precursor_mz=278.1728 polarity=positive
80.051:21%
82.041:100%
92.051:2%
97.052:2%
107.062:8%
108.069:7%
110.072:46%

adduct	[M+H]+
formula	C12H19N7O
rdbe	7
name	2-ethyl-4-{[(3S,4S)-3-methoxy-4-(1H-1,2,3-triazol-4-yl)pyrrolidin-1-yl]methyl}-2H-1,2,3-triazole
smiles	CCn1ncc(CN2CC(OC)C(c3c[nH]nn3)C2)n1
instrument	Bruker timsTOF Pro 2
collision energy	60 eV
ccs	165.3
